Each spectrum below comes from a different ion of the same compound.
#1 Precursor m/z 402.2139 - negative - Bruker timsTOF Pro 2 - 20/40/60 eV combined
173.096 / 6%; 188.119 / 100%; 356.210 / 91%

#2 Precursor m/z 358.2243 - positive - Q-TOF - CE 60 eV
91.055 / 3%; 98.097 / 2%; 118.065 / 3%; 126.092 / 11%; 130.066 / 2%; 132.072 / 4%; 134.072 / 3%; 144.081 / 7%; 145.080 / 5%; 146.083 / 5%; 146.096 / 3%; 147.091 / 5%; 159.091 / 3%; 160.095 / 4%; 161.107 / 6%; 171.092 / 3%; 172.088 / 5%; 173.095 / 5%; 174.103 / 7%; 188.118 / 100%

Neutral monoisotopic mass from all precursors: 357.2157 from 402.2139 as [M+HCOO]-; 357.2170 from 358.2243 as [M+H]+.
Formula	C19H27N5O2
Fragments	from the [M+HCOO]- precursor, 356.210 C19H26N5O2-, 188.119 C11H14N3-
Smiles	Cc1nc2c(c(C)nn2C)c(C)c1CC(=O)NC(C)CN1CCCC1=O
